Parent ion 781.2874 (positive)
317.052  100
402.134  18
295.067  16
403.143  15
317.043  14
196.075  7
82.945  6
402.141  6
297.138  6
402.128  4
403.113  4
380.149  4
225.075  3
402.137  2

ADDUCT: [2M+Na]+
FORMULA: C17H22FN5O2S
SMILES: N1(S(=O)(=O)NC2CCc3nnc(-c4ccc(F)cc4)n3C2)CCCCC1
INSTRUMENT: Bruker timsTOF Pro 2
COLLISION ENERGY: 60 eV
CCS: 271.1
